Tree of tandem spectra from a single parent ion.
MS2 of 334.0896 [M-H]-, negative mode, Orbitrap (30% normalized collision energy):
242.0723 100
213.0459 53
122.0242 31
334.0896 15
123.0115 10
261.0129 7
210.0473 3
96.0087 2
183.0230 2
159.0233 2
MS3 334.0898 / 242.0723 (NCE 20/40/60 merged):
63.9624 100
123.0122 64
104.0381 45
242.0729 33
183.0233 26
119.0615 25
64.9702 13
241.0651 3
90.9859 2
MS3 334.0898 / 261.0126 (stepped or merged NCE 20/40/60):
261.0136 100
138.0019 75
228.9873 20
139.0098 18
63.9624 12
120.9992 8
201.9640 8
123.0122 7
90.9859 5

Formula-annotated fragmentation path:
C12H20N3O4S2-, minus C3H9N2 gives C9H11NO4S2-
FORMULA	C12H21N3O4S2
SMILES	C(CS(=O)(=O)Nc1ccc(S(=O)(=NC)N(C)C)cc1)OC
NAME	4-(2-methoxyethanesulfonamido)-N,N,N-trimethylbenzene-1-sulfonoimidamide
